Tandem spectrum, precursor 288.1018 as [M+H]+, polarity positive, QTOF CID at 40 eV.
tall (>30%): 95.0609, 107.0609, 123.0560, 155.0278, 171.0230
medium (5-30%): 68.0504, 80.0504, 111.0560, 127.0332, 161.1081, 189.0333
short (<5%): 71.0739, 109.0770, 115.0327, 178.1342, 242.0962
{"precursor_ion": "C11H18N3O4S+", "neutral_losses": "CH2O2 (formic acid (or H2O + CO)) to 242.0962", "formula": "C11H17N3O4S", "groups": "carboxylic acid, sulfonamide, imidazole", "smiles": "CC(C)C(NS(=O)(=O)c1cnc2n1CCC2)C(=O)O"}
